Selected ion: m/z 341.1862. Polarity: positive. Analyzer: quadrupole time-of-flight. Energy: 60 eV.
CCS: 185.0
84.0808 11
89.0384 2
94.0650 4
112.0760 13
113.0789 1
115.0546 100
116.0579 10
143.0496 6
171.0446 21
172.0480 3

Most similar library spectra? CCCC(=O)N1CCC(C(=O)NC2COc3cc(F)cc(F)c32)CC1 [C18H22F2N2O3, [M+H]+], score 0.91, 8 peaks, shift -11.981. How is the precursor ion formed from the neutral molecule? [M+H]+. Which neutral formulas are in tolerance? C20H24N2O3 (+0.7 ppm), C18H26F2N2S (+1.3 ppm), C17H31ClF2S (-4.1 ppm), C10H25FN8O2S (-4.7 ppm); 43 CHNOPSFCl formulas within 10 ppm. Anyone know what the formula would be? C20H24N2O3. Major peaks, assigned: 171.0446 C11H7O2+, 115.0546 C9H7+, 112.0760 C6H10NO+. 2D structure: CC(C)NC(=O)C1CCN(C(=O)c2cc3ccccc3cc2O)CC1. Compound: 1-(3-hydroxynaphthalene-2-carbonyl)-N-(propan-2-yl)piperidine-4-carboxamide.
